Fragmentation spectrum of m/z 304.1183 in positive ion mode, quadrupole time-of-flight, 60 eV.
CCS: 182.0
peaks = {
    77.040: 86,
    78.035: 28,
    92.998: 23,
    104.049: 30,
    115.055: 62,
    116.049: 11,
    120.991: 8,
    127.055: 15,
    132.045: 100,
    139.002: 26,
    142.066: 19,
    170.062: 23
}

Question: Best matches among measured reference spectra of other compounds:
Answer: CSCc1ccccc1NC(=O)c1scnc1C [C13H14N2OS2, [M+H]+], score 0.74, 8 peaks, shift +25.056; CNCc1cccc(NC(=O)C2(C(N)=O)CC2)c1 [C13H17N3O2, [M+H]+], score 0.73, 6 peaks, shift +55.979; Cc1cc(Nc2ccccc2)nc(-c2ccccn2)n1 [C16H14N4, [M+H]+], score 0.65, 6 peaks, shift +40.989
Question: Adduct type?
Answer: [M+H]+
Question: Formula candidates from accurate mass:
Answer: C9H17N7O3S (-1.1 ppm), C16H17NO5 (+1.2 ppm), C17H21NS2 (-1.7 ppm), C20H17NS (+9.4 ppm); 38 CHNOPSFCl formulas within 10 ppm
Question: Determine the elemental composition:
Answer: C16H17NO5
Question: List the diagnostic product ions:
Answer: 77.040 = phenyl
Question: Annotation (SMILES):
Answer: CC(C)OCc1cccc(NC(=O)c2cc(C(=O)O)co2)c1
